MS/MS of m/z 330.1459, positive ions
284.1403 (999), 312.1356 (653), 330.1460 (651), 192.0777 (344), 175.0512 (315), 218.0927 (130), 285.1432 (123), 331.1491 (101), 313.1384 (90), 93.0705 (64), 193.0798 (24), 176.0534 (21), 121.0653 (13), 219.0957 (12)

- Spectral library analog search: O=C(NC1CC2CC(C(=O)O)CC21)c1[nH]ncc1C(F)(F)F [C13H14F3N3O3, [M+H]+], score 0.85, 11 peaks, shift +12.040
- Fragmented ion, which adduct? [M+H]+
- Neutral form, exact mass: 329.1376
- Which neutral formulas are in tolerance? C17H19N3O4 (+3.2 ppm), C17H19F4NO (-5.0 ppm), C12H19F4N3O3 (+7.2 ppm); 47 CHNOPSFCl formulas within 10 ppm
- Suggest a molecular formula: C17H19N3O4
- Name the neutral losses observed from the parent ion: H2O (water) to 312.1356, CH2O2 (formic acid (or H2O + CO)) to 284.1403
- Structure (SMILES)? Cn1cc(-c2ccoc2C(=O)NC2CC3CC(C(=O)O)CC32)cn1
- MS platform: Bruker timsTOF Pro 2
- Energy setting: 20 eV
- CCS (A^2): 177.6
